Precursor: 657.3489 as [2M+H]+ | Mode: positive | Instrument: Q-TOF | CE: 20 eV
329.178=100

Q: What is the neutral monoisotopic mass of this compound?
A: 328.1699
Q: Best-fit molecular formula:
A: C18H21FN4O
Q: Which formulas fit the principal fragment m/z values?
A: 329.178 C18H22FN4O+
